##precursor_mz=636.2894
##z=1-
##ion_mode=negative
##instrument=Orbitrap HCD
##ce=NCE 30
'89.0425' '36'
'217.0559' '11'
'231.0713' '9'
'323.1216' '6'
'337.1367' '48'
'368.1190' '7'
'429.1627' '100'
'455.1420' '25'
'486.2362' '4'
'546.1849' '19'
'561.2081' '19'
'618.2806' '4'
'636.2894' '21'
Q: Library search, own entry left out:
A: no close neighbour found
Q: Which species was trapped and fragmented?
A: [M-H]-
Q: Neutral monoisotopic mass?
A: 637.2974
Q: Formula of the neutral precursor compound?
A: C38H43N3O4S
Q: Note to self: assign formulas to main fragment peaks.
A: 429.1627 C26H25N2O2S-; 337.1367 C20H21N2OS-; 89.0425 C4H9S-
Q: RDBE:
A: 19
Q: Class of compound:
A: Phenylpyridines
Q: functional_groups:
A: carboxylic acid; thioether; benzene ring; pyridine; indole
Q: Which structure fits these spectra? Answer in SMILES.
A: CCOc1ccc(-c2ccc(Cn3c(CC(C)(C)C(=O)O)c(SC(C)(C)C)c4cc(OCc5ccc(C)cn5)ccc43)cc2)cn1
Q: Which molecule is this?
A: Fiboflapon
